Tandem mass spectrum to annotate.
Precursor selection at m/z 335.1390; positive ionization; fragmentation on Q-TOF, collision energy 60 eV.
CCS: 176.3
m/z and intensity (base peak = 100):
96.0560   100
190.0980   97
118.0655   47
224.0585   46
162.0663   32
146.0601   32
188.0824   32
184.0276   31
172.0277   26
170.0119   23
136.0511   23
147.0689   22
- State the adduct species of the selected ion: [M+H]+
- Formula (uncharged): C15H19ClN6O
- Propose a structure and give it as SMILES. Cn1ncc(N2CCC(c3nncn3C3CC3)CC2)c(Cl)c1=O
